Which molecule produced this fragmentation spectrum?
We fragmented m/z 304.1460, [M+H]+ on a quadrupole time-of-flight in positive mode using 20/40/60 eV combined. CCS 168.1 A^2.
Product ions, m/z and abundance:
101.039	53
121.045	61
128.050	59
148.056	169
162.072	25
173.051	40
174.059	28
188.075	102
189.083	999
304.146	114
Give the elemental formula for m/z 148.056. C9H7FN+
Which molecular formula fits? C16H18FN3O2
What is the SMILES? Cn1ccnc1C(NC(=O)C1CCCO1)c1ccc(F)cc1
